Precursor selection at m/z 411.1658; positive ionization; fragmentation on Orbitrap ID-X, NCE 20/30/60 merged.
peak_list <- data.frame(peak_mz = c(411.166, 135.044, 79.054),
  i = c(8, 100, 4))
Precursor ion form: [M+H]+. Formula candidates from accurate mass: C24H27ClN2S (+0.4 ppm), C21H22N4O5 (-1.2 ppm), C12H24FN8O5P (-1.5 ppm); 74 CHNOPSFCl formulas within 5 ppm. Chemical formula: C21H22N4O5. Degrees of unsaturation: 13. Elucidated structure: CC(C)(C)NC(=O)Cn1c(=O)n(Cc2ccc3c(c2)OCO3)c(=O)c2ncccc21.
